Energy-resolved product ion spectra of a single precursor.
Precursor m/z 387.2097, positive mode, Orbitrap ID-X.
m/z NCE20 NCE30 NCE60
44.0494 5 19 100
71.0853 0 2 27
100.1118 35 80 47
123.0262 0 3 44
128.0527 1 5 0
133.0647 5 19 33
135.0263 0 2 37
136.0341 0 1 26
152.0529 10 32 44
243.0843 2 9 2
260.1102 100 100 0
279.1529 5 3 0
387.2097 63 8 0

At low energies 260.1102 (C15H18NOS+) dominates the spectrum; 44.0494 (C2H6N+) does so at high energies.
adduct: [M+H]+
fragments: 260.1102 C15H18NOS+, 152.0529 C8H10NS+, 136.0341 C8H8S+, 135.0263 C8H7S+, 133.0647 C9H9O+, 123.0262 C7H7S+, 100.1118 C6H14N+, 71.0853 C5H11+
formula: C22H30N2O2S
class: Organic acids and derivatives > Carboxylic acids and derivatives > Amino acids, peptides, and analogues
smiles: CCC(C)CNCC(=O)N1CCc2sccc2C1COc1cccc(C)c1
name: RU-SKI 43
